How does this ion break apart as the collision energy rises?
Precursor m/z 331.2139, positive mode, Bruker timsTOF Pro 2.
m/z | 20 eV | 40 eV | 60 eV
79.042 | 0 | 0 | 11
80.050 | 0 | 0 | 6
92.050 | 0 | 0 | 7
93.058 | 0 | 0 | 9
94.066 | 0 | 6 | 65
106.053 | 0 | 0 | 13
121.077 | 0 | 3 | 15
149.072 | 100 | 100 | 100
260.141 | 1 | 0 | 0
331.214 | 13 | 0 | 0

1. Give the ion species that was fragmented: [M+H]+
2. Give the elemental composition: C18H26N4O2
3. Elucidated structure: CN(C)c1ccc(C(=O)N2CCCC(C(=O)NCC3CC3)C2)cn1
